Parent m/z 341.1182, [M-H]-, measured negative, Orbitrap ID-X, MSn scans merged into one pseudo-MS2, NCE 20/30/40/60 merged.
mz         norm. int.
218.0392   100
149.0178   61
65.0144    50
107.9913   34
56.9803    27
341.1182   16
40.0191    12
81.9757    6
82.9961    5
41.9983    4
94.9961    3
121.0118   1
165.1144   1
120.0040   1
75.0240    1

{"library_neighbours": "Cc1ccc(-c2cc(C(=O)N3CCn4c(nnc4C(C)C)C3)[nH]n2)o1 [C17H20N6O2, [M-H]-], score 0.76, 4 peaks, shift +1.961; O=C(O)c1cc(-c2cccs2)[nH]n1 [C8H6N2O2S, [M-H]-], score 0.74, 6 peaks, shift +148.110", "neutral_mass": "342.1263", "formula": "C16H18N6OS", "smiles": "CC(C)c1nnc2n1CCN(C(=O)c1cc(-c3cccs3)[nH]n1)C2", "name": "5-[3-(PROPAN-2-YL)-5H,6H,7H,8H-[1,2,4]TRIAZOLO[4,3-A]PYRAZINE-7-CARBONYL]-3-(THIOPHEN-2-YL)-1H-PYRAZOLE"}
